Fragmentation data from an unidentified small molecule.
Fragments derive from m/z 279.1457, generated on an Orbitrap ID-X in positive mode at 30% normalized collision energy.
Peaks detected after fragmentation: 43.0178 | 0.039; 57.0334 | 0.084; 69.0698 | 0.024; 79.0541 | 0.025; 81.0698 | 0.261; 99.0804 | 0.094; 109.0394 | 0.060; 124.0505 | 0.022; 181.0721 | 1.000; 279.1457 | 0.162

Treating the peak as [M+H]+ leaves a neutral of 279.1457 - 1.0073 = 278.1384 Da.
At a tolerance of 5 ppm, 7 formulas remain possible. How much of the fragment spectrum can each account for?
C13H18N4O3 +1.9 ppm, 100%
C10H19FN4O4 -2.2 ppm, 33%
C13H26O2S2 +3.6 ppm, 93%
C8H19ClN8O +5.0 ppm, 95%
Note: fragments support C13H18N4O3 best. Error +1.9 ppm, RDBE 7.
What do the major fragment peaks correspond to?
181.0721 C7H9N4O2+, loss of C6H10O
99.0804 C6H11O+, loss of C7H8N4O2
81.0698 C6H9+, loss of C7H10N4O3
57.0334 C3H5O+, loss of C10H14N4O2
43.0178 C2H3O+, loss of C11H16N4O2
With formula C13H18N4O3, the structure that explains the spectrum is Cn1c(=O)c2c(ncn2CC2CCCOC2)n(C)c1=O.
